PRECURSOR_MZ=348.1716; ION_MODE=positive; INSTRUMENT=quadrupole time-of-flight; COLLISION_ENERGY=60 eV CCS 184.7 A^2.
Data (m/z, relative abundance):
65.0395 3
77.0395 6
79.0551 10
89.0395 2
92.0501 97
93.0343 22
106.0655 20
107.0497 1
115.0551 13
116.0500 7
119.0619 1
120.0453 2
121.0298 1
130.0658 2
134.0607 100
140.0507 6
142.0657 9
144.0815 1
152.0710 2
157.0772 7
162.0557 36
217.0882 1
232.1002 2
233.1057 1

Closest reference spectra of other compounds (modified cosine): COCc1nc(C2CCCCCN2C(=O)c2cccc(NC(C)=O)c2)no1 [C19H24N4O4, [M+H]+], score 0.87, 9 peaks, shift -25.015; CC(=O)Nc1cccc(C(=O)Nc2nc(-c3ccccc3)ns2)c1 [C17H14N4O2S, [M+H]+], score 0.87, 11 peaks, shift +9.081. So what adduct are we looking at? [M+H]+. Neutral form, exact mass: 347.1634. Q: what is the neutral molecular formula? C21H21N3O2. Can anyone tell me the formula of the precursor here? C21H22N3O2+. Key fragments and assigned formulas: 162.0557 C9H8NO2+, 134.0607 C8H8NO+, 106.0655 C7H8N+, 92.0501 C6H6N+, 79.0551 C6H7+. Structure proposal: CCN(Cc1ccc2ccccc2n1)C(=O)c1cccc(NC(C)=O)c1.
